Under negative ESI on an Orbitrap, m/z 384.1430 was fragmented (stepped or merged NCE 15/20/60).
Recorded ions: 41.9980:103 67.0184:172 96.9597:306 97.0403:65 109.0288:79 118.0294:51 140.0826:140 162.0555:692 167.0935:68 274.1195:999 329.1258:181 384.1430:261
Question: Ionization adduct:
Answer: [M-H]-
Question: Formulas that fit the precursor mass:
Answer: C17H19N7O4 (+1.1 ppm), C15H29FNO5PS (+3.8 ppm), C18H20FN7S (+4.6 ppm); 49 CHNOPSFCl formulas within 5 ppm
Question: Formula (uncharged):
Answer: C17H19N7O4
Question: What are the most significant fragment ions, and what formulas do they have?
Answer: 274.1195 C14H16N3O3-, 162.0555 C9H8NO2-, 67.0184 C4H3O-
Question: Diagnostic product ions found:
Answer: 41.9980 = cyanate
Question: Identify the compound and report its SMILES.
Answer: O=C(Cn1cnnn1)N1CCN(C(=O)Cc2nc(-c3ccco3)oc2C)CC1
